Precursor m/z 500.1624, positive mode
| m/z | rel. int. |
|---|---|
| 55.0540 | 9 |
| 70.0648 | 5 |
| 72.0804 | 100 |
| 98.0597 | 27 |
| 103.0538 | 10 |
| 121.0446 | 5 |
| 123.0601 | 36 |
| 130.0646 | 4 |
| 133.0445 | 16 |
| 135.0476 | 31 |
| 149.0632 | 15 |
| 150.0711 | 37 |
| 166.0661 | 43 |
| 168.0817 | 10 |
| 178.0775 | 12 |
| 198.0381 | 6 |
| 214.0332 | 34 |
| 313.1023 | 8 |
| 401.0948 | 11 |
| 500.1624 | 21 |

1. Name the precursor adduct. [M+H]+
2. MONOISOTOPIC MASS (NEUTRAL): 499.1553
3. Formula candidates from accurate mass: C20H30Cl2F3N5S (0.0 ppm), C23H25F4N3O3S (-0.3 ppm), C15H30FNO16 (+0.5 ppm), C15H30ClF3N5O6P (-4.6 ppm); 187 CHNOPSFCl formulas within 5 ppm
4. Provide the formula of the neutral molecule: C23H25F4N3O3S
5. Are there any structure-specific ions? 70.0648 = pyrrolinium (proline/pyrrolidine immonium)
6. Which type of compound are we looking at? Amino acids, peptides, and analogues
7. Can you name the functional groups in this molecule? amide, secondary amine, sulfonamide, benzene ring, pyrrolidine, trifluoromethyl, aryl fluoride
8. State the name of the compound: PFI-2
9. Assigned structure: c12cc(S(=O)(=O)NC(Cc3cccc(C(F)(F)F)c3)C(=O)N3CCCC3)cc(F)c1CNCC2
10. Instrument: Orbitrap ID-X
11. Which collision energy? stepped or merged NCE 20/30/60
